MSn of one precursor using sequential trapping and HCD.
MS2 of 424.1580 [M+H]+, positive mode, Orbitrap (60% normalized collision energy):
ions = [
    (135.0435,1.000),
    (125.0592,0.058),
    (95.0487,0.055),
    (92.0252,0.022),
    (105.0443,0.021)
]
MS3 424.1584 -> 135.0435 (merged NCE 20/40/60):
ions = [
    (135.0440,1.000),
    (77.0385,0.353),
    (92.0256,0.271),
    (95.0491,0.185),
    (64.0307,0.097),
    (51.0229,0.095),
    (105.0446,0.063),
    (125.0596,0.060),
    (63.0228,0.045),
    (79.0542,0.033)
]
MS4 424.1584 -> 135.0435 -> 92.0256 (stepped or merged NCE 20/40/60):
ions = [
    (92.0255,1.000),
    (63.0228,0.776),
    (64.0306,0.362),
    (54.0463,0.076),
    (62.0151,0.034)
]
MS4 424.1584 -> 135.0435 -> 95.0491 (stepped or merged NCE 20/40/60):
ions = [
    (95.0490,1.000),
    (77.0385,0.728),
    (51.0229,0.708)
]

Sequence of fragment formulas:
C24H26NO4S+ -(C16H19NO2S)-> C8H7O2+ -(C2H3O)-> C6H4O+
C24H26NO4S+ -(C16H19NO2S)-> C8H7O2+ -(C2O)-> C6H7O+
1. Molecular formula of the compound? C24H25NO4S
2. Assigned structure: COc1ccc(C(=O)CC(Sc2ccccc2N)c2ccc(OC)c(OC)c2)cc1
